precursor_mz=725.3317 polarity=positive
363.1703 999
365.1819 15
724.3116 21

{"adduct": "[2M+H]+", "neutral_mass": "362.1630", "formula": "C22H22N2O3", "fragments": "363.1703 C22H23N2O3+", "instrument": "Bruker timsTOF Pro 2", "collision_energy": "20 eV", "ccs": "269.0"}
